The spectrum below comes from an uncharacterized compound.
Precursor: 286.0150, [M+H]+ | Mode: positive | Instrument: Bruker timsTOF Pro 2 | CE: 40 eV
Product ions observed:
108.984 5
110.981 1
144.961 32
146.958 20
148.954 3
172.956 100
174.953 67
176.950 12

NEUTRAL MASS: 285.0072
PRECURSOR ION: C11H10Cl2N3O2+
FRAGMENTS: 172.956 C7H3Cl2O+; 144.961 C6H3Cl2+; 108.984 C6H2Cl+
FORMULA: C11H9Cl2N3O2
RDBE: 8
GROUPS: amide, benzene ring, aryl chloride
SMILES: CC(NC(=O)c1c(Cl)cccc1Cl)c1ncon1
